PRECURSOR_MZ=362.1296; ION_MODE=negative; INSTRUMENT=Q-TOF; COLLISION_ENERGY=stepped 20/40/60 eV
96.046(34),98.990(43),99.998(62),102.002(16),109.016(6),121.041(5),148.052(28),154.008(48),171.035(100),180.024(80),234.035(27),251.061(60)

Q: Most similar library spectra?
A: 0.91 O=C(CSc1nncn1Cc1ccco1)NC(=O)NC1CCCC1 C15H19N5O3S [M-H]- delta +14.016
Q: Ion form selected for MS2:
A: [M-H]-
Q: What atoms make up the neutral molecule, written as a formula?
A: C16H21N5O3S
Q: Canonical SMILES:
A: CC(Sc1nncn1Cc1ccco1)C(=O)NC(=O)NC1CCCC1
